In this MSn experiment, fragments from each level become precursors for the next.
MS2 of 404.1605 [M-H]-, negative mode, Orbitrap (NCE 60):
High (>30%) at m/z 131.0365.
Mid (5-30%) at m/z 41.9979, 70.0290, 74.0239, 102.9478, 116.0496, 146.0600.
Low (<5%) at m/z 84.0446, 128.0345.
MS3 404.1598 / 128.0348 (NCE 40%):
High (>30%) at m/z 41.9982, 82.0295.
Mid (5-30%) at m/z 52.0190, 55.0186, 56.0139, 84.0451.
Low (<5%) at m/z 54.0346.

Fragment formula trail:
C23H22N3O4-, minus C18H16N2O gives C5H6NO3-
{"formula": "C23H23N3O4", "class": "Organic acids and derivatives / Carboxylic acids and derivatives", "smiles": "COc1ccc2c(ccn2CCC(=O)NC(Cc2c[nH]c3ccccc23)C(=O)O)c1"}
